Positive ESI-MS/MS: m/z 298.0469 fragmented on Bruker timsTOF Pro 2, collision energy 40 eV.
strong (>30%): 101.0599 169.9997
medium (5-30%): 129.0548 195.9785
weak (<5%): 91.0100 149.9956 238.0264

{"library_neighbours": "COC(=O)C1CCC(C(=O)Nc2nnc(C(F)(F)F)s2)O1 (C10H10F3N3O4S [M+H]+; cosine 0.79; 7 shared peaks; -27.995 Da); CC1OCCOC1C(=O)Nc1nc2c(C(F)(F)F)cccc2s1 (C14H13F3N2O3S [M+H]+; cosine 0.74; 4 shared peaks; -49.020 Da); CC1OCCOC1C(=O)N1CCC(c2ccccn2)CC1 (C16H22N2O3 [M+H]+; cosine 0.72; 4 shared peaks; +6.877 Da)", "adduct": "[M+H]+", "formula": "C9H10F3N3O3S", "fragments": "195.9785 C4HF3N3OS+; 129.0548 C6H9O3+; 101.0599 C5H9O2+", "smiles": "COC(=O)CCCC(=O)Nc1nnc(C(F)(F)F)s1"}
